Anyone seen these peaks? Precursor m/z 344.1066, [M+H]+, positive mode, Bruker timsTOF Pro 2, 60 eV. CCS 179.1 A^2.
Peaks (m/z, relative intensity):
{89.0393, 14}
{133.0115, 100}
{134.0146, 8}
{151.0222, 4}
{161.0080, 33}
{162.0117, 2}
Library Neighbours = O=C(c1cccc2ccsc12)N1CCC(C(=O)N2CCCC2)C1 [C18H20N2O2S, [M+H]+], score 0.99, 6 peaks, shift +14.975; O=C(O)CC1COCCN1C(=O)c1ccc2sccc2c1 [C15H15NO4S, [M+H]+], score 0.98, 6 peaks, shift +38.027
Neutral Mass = 343.0991
Formula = C17H17N3O3S
Smiles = COC1CC(c2nc(C)no2)N(C(=O)c2ccc3sccc3c2)C1
Name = 5-[(2R,4S)-1-(1-benzothiophene-5-carbonyl)-4-methoxypyrrolidin-2-yl]-3-methyl-1,2,4-oxadiazole
